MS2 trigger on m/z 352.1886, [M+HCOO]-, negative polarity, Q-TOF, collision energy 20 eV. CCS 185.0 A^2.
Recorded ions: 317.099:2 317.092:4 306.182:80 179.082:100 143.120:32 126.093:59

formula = C16H25N3O3
smiles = O(C)c1ccccc1CNC(=O)NCCC(=O)NC(C)CC
